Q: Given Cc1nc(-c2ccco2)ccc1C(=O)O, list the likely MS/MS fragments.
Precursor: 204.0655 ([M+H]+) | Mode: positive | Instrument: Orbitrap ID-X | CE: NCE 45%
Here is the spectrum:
large, above 30% of base peak: 117.0574 [C8H7N+], 130.0652 [C9H8N+], 131.0730 [C9H9N+], 158.0601 [C10H8NO+], 176.0708 [C10H10NO2+], 204.0656 [C11H10NO3+] | medium, 5-30%: 103.0542, 132.0808 [C9H10N+], 175.0630 [C10H9NO2+], 186.0551 [C11H8NO2+] | small, below 5%: 105.0699, 129.0574 [C9H7N+], 160.0757 [C10H10NO+], 161.0474 [C9H7NO2+]
